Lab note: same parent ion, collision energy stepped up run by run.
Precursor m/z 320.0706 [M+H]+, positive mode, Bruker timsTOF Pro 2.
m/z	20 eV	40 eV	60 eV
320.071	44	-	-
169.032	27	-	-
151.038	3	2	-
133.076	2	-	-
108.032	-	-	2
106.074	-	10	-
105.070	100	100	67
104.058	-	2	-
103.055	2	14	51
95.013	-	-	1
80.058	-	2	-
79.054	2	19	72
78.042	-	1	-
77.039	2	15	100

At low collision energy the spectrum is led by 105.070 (C8H9+); at high energy, 77.039 (C6H5+) takes over.
Question: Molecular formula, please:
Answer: C14H13N3O4S
Question: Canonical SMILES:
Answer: c1cc(C)cc(S(=O)(=O)Nc2nnc(-c3ccco3)o2)c1C
